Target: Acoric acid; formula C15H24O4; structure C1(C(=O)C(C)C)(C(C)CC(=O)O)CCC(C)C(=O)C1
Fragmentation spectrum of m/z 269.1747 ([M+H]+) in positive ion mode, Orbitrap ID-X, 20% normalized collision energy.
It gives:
71.0491: 45 C4H7O+; 121.1012: 34 C9H13+; 153.1276: 31 C10H17O+; 163.1121: 111 C11H15O+; 175.1121: 21 C12H15O+; 177.1643: 24 C13H21+; 187.1485: 24; 191.1071: 61 C12H15O2+; 205.1592: 150 C14H21O+; 209.1177: 57 C12H17O3+; 215.1439: 24; 223.1698: 999 C14H23O2+; 233.1542: 159 C15H21O2+; 251.1646: 344 C15H23O3+; 269.1754: 163 C15H25O4+
